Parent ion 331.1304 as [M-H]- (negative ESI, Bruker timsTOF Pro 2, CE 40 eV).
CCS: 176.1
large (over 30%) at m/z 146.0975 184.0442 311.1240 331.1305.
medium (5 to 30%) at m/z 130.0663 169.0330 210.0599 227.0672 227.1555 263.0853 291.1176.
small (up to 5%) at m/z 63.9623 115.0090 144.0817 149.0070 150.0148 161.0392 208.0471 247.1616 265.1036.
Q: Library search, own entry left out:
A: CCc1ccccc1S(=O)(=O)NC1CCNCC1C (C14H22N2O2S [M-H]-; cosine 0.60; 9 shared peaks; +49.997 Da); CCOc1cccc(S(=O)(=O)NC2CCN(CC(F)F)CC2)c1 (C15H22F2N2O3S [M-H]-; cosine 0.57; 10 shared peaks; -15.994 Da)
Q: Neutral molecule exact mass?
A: 332.1370
Q: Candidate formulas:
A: C16H26FO2PS (+0.5 ppm), C15H22F2N2O2S (+2.0 ppm), C9H24N4O7S (+3.3 ppm), C20H19F3O (-3.4 ppm), C18H21FN2OS (+5.5 ppm); 59 CHNOPSFCl formulas within 10 ppm
Q: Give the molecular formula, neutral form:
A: C15H22F2N2O2S
Q: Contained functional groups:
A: tertiary amine; sulfonamide; benzene ring; piperidine
Q: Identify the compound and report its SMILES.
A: CCc1ccccc1S(=O)(=O)NC1CCN(CC(F)F)CC1
